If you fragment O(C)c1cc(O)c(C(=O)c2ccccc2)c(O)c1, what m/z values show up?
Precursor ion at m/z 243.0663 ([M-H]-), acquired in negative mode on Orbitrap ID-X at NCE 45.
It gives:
65.0027 [30]; 89.0026 [8] (C6HO-); 91.0182 [7] (C6H3O-); 97.0288 [29] (C5H5O2-); 121.0288 [17] (C7H5O2-); 145.0287 [32]; 149.9950 [13] (C7H2O4-); 165.0184 [75] (C8H5O4-); 200.0470 [32] (C12H8O3-); 227.0340 [100] (C13H7O4-); 228.0418 [11] (C13H8O4-); 243.0653 [12] (C14H11O4-)
